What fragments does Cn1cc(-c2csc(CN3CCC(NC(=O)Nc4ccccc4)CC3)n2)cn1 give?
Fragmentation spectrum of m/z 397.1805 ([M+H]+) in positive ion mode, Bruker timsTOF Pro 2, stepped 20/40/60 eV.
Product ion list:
70.066; 17,
113.108; 5,
138.025; 23,
139.087; 19,
178.044; 39,
189.103; 14,
232.145; 14,
261.118; 2,
278.144; 6,
304.124; 100,
397.181; 10
